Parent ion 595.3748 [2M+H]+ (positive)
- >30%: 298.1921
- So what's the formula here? C18H23N3O
- Parent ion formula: C36H47N6O2+
- Which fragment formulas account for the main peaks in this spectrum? 298.1921 C18H24N3O+
- Instrument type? Bruker timsTOF Pro 2
- Energy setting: 20 eV
- CCS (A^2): 268.9
